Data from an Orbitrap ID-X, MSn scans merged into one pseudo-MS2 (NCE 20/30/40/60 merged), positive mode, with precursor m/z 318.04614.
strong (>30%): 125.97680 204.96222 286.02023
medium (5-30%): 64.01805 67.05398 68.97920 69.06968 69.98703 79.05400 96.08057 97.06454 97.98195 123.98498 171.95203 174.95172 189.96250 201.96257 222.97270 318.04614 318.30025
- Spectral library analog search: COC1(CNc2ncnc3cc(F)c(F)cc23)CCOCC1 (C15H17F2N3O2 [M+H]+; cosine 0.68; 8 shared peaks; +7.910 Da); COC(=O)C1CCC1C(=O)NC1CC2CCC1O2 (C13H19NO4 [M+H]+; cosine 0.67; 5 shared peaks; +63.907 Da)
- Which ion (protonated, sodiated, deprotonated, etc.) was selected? [M+H]+
- Formula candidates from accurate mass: C12H15NO5S2 (-0.9 ppm), C8H11F4N5S2 (-1.1 ppm), C13H14ClFNO3P (+1.5 ppm), C12H13ClFN3O2S (-3.9 ppm), C17H13Cl2NO (+4.6 ppm); 31 CHNOPSFCl formulas within 5 ppm
- What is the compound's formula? C12H15NO5S2
- Write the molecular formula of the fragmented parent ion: C12H16NO5S2+
- Determine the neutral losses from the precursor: CH4O (methanol) to 286.02023
- Substructures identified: ester, methoxy, sulfonamide, morpholine, pyrrolidine, thiophene
- Write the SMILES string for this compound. COC(=O)c1sccc1S(=O)(=O)N1C2CCC1COC2
